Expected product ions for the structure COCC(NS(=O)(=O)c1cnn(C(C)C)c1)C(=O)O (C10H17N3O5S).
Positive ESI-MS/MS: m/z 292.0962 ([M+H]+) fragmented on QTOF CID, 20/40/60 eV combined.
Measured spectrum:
69.045 10%
73.052 56%
74.060 85%
81.045 10%
108.056 63%
114.996 31%
130.991 62%
173.038 23%
204.044 100%
218.025 12%
250.050 40%
292.096 80%
